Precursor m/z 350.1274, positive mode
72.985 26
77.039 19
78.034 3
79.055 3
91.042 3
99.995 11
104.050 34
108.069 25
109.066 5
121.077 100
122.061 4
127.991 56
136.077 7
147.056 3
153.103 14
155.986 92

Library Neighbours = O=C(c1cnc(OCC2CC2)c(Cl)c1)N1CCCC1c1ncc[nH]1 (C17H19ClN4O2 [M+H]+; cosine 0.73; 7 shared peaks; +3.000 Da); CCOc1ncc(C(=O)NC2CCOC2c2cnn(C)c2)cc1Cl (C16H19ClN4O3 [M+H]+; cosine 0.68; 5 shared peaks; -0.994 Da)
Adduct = [M+H]+
Neutral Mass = 349.1193
Formula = C17H20ClN3O3
Name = 5-chloro-N-[4-(2-methoxyethyl)pyridin-2-yl]-6-(propan-2-yloxy)pyridine-3-carboxamide
Smiles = COCCc1ccnc(NC(=O)c2cnc(OC(C)C)c(Cl)c2)c1
Instrument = Bruker timsTOF Pro 2
Collision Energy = 60 eV
Ccs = 192.0
